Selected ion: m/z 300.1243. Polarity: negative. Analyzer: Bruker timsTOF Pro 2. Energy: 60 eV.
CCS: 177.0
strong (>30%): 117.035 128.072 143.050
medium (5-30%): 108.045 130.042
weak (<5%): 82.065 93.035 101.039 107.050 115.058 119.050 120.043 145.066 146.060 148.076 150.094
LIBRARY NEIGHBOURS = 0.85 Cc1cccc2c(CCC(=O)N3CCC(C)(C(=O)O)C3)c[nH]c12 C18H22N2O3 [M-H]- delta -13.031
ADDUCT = [M-H]-
FORMULA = C17H19NO4
FRAGMENTS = 146.060 C9H8NO-; 145.066 C10H9O-; 143.050 C10H7O-; 130.042 C9H6O-; 128.072 C6H10NO2-; 117.035 C8H5O-; 108.045 C6H6NO-; 107.050 C7H7O-
NAME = 1-[3-(1-benzofuran-2-yl)propanoyl]piperidine-2-carboxylic acid
SMILES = O=C(O)C1CCCCN1C(=O)CCc1cc2ccccc2o1
